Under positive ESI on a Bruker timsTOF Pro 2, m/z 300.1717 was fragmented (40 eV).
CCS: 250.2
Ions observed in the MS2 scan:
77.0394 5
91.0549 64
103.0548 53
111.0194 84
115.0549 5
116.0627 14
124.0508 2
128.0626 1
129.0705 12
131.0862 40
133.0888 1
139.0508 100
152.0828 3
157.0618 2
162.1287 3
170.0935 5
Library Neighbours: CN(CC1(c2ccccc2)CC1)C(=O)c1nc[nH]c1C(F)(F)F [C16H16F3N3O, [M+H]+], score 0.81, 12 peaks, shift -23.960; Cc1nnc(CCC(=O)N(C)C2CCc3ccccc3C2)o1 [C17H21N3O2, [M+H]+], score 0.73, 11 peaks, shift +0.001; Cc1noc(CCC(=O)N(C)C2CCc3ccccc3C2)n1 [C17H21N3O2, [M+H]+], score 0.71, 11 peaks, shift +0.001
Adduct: [M+H]+
Formula: C17H21N3O2
Fragments: 139.0508 C6H7N2O2+; 111.0194 C4H3N2O2+; 91.0549 C7H7+
Rdbe: 9
Groups: amide, benzene ring, pyrazole
Smiles: CCOc1cc(C(=O)N(C)CC2(c3ccccc3)CC2)n[nH]1
